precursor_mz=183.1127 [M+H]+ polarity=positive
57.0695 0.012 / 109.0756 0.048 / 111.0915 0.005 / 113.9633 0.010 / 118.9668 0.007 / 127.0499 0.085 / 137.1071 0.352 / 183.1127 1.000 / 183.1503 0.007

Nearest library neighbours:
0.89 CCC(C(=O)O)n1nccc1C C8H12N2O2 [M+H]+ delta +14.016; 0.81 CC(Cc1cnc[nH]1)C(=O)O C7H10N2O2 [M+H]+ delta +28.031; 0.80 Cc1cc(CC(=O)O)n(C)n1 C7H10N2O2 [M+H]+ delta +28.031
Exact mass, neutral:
182.1055
Formula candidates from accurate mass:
C9H14N2O2 (-0.6 ppm), C4H15ClN6 (+4.1 ppm)
What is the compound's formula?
C9H14N2O2
Which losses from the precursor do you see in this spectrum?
CH2O2 (formic acid (or H2O + CO)) to 137.1071
Identify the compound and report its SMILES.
Cc1nn(C)c(C)c1C(C)C(=O)O
MS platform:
Orbitrap ID-X
CE:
20% (normalized)
